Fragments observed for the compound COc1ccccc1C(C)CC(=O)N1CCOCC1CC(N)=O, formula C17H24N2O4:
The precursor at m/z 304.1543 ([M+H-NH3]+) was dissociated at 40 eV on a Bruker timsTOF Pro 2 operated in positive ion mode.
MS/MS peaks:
79.054; 53 "C6H7+"
86.060; 320 "C4H8NO+"
103.054; 32 "C8H7+"
105.070; 177 "C8H9+"
135.081; 1000 "C9H11O+"
CCS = 162.8
